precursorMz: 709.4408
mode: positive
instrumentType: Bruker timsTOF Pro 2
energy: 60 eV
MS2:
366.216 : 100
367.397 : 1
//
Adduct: [2M+Na]+
Neutral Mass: 343.2260
Formula: C20H29N3O2
